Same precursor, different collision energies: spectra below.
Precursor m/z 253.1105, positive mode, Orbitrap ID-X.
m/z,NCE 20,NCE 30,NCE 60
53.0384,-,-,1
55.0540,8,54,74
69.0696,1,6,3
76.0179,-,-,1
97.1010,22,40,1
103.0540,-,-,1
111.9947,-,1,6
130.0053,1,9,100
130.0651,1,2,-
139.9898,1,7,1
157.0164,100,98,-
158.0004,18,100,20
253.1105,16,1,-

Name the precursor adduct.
[M+H]+
Major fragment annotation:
157.0164 C6H6ClN2O+; 97.1010 C7H13+; 55.0540 C4H7+
Formula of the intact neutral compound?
C13H17ClN2O
Report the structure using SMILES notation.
c1ccnc(C(=O)NC(C)C2CCCC2)c1Cl
